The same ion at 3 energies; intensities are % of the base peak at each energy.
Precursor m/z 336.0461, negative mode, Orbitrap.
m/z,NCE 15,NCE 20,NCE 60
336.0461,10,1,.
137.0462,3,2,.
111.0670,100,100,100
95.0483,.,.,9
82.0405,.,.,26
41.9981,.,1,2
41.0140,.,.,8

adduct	[M-H]-
fragments	111.0670 C4H7N4-; 82.0405 C3H4N3-
formula	C13H16BrN5O
smiles	Cc1nc(CNC(=O)NC(C)c2ccc(Br)cc2)n[nH]1
